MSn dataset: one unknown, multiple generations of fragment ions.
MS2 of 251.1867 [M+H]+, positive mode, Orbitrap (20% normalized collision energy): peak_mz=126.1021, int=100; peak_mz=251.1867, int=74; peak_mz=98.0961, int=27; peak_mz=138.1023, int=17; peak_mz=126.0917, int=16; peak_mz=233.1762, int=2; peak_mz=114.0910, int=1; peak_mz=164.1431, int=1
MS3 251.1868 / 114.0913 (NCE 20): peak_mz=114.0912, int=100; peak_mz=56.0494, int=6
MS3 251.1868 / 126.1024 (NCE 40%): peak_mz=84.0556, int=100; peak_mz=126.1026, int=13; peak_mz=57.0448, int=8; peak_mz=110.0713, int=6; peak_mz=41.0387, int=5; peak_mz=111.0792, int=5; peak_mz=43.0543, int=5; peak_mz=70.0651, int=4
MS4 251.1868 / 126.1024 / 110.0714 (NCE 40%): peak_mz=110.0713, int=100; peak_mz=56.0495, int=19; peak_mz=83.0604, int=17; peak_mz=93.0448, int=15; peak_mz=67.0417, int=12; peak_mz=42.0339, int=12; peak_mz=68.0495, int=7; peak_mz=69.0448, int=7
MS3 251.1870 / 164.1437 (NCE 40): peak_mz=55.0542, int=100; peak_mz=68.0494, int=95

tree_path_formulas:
C13H23N4O+, minus C7H11N3 gives C6H12NO+
C13H23N4O+, minus C7H11NO gives C6H12N3+, minus CH4 gives C5H8N3+
Give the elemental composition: C13H22N4O. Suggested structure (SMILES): CC(C)c1cc(NC(=O)C2(C)CCCNC2)n[nH]1.
